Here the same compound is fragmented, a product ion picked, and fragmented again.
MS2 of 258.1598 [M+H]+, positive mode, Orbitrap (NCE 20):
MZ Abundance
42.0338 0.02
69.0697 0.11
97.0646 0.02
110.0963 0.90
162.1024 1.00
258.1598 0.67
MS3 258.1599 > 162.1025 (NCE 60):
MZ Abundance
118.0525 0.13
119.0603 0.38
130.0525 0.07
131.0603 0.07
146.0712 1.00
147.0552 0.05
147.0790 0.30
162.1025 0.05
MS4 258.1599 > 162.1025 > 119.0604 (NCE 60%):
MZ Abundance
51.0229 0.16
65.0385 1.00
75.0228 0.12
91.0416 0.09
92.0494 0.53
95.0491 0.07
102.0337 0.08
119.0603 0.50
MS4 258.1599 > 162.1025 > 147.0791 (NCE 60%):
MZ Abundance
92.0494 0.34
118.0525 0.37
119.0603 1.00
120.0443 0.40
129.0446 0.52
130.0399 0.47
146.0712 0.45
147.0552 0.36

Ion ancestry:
C15H20N3O+ -(C6H8O)-> C9H12N3+ -(C2H5N)-> C7H7N2+
C15H20N3O+ -(C6H8O)-> C9H12N3+ -(CH3)-> C8H9N3+
FORMULA	C15H19N3O
SMILES	CN(C(=O)C1CCCC1)c1nc2ccccc2n1C
